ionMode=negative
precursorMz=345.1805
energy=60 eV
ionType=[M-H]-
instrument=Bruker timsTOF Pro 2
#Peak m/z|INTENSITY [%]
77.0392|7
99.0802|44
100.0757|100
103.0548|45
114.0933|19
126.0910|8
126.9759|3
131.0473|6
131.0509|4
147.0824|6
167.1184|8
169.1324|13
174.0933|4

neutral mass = 346.1893
precursor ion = C19H25N2O4-
fragments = 103.0548 C8H7-; 100.0757 C5H10NO-; 99.0802 C6H11O-
formula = C19H26N2O4
rdbe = 8
groups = carboxylic acid, amide, benzene ring, piperazine
smiles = CC(C)(C)C(=O)N1CCN(C(=O)CCc2ccccc2C(=O)O)CC1
